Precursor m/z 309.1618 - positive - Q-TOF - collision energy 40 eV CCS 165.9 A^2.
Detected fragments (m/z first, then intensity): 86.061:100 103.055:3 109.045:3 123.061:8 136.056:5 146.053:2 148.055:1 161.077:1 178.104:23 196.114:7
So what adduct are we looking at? [M+H]+. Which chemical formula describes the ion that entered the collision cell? C16H22FN2O3+. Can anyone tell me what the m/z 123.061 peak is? C8H8F+. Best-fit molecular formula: C16H21FN2O3. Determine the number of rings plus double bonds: 7. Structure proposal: CC1CN(C(=O)C2COCCN2)CC(c2ccc(F)cc2)O1.
